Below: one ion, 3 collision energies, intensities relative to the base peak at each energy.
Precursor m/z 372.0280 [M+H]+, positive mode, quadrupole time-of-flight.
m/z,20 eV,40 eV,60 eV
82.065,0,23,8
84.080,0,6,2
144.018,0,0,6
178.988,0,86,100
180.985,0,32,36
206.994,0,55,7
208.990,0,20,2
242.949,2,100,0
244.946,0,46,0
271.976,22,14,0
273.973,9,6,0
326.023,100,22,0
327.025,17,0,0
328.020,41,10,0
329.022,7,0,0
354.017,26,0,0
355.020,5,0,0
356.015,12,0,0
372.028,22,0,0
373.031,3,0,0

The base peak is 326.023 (C12H12ClF3NO2S+) when the collision energy is low and 178.988 (C7H3ClF3+) when it is high.
Q: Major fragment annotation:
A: 354.017 C13H12ClF3NO3S+; 326.023 C12H12ClF3NO2S+; 271.976 C8H6ClF3NO2S+; 242.949 C7H3ClF3O2S+; 178.988 C7H3ClF3+; 82.065 C5H8N+
Q: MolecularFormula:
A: C13H13ClF3NO4S
Q: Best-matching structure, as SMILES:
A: O=C(O)C1CCN(S(=O)(=O)c2ccc(Cl)c(C(F)(F)F)c2)CC1
